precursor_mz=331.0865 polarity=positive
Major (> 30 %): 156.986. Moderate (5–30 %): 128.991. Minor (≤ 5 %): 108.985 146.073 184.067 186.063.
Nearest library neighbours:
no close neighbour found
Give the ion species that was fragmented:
[M+H]+
Formulas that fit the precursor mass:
C14H16ClFN2O4 (+2.9 ppm), C14H17Cl2FN4 (-6.7 ppm), C13H19ClF3O2P (+8.8 ppm); 85 CHNOPSFCl formulas within 10 ppm
Based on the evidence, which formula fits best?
C14H16ClFN2O4
Which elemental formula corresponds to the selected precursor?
C14H17ClFN2O4+
Structure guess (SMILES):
CN(CC(=O)O)C1CN(C(=O)c2cccc(F)c2Cl)CC1O
MS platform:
Bruker timsTOF Pro 2
Collision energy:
40 eV
CCS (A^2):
170.8
